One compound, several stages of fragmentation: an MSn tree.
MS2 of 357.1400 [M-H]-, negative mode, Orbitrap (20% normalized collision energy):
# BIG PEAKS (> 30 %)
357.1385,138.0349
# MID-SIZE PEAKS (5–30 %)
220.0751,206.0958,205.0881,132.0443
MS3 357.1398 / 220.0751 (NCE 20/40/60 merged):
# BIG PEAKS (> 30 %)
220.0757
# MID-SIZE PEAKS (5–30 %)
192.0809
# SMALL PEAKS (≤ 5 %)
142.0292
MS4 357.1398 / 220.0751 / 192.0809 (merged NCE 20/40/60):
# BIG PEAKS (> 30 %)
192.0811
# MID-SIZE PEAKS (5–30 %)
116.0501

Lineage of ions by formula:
C23H18FN2O-, minus C8H8FN gives C15H10NO-, minus CO gives C14H10N-
1. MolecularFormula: C23H19FN2O
2. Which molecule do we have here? 4-fluoro-N-[2-(1H-indol-3-yl)-2-phenylethyl]benzamide
3. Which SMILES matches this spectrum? O=C(NCC(c1ccccc1)c1c[nH]c2ccccc12)c1ccc(F)cc1
